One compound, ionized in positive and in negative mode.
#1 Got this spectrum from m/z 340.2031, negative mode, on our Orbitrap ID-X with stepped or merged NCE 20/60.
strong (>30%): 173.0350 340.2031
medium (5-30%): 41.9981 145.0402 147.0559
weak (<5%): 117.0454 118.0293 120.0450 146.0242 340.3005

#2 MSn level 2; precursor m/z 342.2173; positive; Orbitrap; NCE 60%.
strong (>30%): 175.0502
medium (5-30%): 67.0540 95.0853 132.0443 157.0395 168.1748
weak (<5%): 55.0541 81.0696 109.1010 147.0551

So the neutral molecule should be 341.2104 from 340.2031 as [M-H]-; 341.2100 from 342.2173 as [M+H]+.
- Molecular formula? C20H27N3O2
- Main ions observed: from the [M+H]+ precursor, 175.0502 C9H7N2O2+, 168.1748 C11H22N+, 157.0395 C9H5N2O+, 132.0443 C8H6NO+, 95.0853 C7H11+
- Assigned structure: O=C1NCc2c(NC(=O)N3CCCC4(CCCCC4)CC3)cccc21
